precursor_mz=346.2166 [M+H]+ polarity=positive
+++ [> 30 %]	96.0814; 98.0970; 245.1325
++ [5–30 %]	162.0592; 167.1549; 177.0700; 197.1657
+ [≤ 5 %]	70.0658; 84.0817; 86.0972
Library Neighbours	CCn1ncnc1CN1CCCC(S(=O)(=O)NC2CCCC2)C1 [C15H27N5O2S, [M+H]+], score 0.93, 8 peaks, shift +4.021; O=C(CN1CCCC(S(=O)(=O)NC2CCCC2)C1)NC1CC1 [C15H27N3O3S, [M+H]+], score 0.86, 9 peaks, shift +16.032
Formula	C16H31N3O3S
Fragments	245.1325 C11H21N2O2S+, 98.0970 C6H12N+, 96.0814 C6H10N+
Rdbe	3
Smiles	CCN(CC)C(=O)CN1CCCC(S(=O)(=O)NC2CCCC2)C1
Instrument	Bruker timsTOF Pro 2
Collision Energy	40 eV
Ccs	185.6
